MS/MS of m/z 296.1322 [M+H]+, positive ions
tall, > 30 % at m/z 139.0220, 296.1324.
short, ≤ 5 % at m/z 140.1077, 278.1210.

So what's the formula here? C15H21NO3S. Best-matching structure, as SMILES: Cc1scc(C(=O)N2CCCC(CCC(=O)O)C2)c1C. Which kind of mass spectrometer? Bruker timsTOF Pro 2. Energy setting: 20 eV. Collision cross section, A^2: 166.2.
